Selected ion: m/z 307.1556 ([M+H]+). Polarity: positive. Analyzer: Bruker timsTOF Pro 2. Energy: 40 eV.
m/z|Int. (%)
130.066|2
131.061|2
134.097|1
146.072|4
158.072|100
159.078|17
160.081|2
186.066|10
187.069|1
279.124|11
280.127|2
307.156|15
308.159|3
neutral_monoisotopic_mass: 306.1481. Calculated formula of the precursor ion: C18H19N4O+. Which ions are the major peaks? 279.124 C16H15N4O+, 186.066 C10H8N3O+, 158.072 C9H8N3+. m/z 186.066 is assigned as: C10H8N3O+. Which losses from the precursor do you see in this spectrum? C2H4 (ethylene) to 279.124. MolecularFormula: C18H18N4O. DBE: 12. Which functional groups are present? amide, benzene ring, pyridine, pyrazole. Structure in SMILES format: CCN(C(=O)Cn1nccc1-c1ccncc1)c1ccccc1. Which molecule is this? N-ethyl-N-phenyl-2-[5-(pyridin-4-yl)-1H-pyrazol-1-yl]acetamide.
